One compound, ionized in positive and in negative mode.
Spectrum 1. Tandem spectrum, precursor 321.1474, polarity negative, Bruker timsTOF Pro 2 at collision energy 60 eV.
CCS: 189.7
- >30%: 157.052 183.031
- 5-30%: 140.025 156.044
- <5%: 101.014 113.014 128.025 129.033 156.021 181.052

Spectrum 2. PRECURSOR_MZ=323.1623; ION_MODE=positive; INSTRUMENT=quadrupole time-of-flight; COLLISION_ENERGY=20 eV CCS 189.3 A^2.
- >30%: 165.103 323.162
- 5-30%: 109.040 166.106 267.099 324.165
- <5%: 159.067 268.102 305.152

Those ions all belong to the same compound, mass 322.1547 from 321.1474 as [M-H]-, 322.1550 from 323.1623 as [M+H]+.
Question: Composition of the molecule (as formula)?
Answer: C17H18N6O
Question: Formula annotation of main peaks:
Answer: from the [M-H]- precursor, 183.031 C9H3N4O-; 157.052 C8H5N4-; 140.025 C8H2N3-
Question: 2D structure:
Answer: CCC(C)n1nc(C(=O)Nc2nc3cc(C#N)ccc3[nH]2)cc1C
